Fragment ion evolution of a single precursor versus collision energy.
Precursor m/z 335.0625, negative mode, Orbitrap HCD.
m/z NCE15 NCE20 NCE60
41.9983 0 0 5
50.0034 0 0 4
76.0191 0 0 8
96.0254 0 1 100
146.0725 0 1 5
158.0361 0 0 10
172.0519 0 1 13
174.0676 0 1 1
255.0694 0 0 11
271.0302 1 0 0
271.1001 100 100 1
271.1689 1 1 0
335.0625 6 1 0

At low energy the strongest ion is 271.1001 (C14H12FN4O-), but at high energy 96.0254 (C5H3FN-) outgrows it.
ADDUCT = [M-H]-
FRAGMENTS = 271.1001 C14H12FN4O-, 255.0694 C13H8FN4O-, 96.0254 C5H3FN-
FORMULA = C14H13FN4O3S
SMILES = CN1c2ccc(NC(=O)c3cncc(F)c3)cc2N(C)S1(=O)=O
